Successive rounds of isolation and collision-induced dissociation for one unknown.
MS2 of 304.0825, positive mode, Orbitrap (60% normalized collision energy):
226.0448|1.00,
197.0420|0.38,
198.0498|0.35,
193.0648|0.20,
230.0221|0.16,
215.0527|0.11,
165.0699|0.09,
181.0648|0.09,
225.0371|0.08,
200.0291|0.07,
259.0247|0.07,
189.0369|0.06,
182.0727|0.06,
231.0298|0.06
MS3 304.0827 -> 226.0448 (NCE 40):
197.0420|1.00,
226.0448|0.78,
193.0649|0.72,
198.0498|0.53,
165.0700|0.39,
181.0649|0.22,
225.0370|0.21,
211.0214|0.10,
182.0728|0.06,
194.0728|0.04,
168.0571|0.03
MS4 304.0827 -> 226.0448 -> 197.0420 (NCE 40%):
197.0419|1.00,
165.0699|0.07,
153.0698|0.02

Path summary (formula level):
C16H18NOS2+ -(C2H8NS)-> C14H10OS+ -(CHO)-> C13H9S+
- Name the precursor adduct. [M+H]+
- Anyone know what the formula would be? C16H17NOS2
- Structure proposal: Cc1sc(CN(C)C)c2c1C(=O)c1ccccc1CS2
